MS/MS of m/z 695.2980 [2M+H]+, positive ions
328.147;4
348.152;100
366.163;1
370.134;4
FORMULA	C18H19F2N3O2
PRECURSOR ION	C36H39F4N6O4+
RDBE	10
INSTRUMENT	Bruker timsTOF Pro 2
COLLISION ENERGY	20 eV
CCS	251.8
